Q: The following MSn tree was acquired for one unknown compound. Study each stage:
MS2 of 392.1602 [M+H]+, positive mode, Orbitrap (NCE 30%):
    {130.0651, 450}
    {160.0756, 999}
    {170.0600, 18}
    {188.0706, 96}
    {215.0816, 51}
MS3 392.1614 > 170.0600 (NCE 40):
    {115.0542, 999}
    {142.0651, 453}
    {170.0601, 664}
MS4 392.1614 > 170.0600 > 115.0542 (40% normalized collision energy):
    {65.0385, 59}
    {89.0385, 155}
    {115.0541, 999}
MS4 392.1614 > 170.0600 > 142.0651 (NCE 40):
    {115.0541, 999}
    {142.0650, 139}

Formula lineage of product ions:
C22H22N3O4+ -(C11H14N2O3)-> C11H8NO+ -(C2HNO)-> C9H7+
C22H22N3O4+ -(C11H14N2O3)-> C11H8NO+ -(CO)-> C10H8N+
FORMULA: C22H21N3O4
CLASS: Organic acids and derivatives > Carboxylic acids and derivatives
SMILES: COc1ccc2c(ccn2CC(=O)NC(Cc2c[nH]c3ccccc23)C(=O)O)c1
